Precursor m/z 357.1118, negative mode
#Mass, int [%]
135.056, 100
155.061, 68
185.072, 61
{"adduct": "[M+Cl]-", "candidate_formulas": "C18H18N4O2 (-1.8 ppm), C17H22O6 (+2.4 ppm), C11H15FN10O (+3.0 ppm), C12H24Cl2N6 (-4.8 ppm); 20 CHNOPSFCl formulas within 5 ppm", "formula": "C18H18N4O2", "fragments": "185.072 C11H9N2O-; 155.061 C10H7N2-", "smiles": "O=C(NCCn1cnc(C2CC2)cc1=O)c1ccc2cc[nH]c2c1", "instrument": "Orbitrap ID-X", "collision_energy": "NCE 60%"}
